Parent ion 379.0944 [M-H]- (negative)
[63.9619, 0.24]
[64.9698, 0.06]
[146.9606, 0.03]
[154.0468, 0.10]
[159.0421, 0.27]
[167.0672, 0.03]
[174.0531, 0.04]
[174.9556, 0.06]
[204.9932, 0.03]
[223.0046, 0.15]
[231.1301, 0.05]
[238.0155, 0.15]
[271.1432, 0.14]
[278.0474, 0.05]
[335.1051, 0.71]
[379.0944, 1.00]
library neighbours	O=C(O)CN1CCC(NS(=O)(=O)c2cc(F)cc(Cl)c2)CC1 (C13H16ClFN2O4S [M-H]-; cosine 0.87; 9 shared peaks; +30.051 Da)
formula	C15H19F3N2O4S
fragments	335.1051 C14H18F3N2O2S-; 238.0155 C8H7F3NO2S-; 223.0046 C8H6F3O2S-; 159.0421 C8H6F3-; 63.9619 O2S-
rdbe	6
smiles	Cc1cc(C(F)(F)F)ccc1S(=O)(=O)NC1CCN(CC(=O)O)CC1
instrument	Orbitrap ID-X
collision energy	NCE 20/30/60 merged
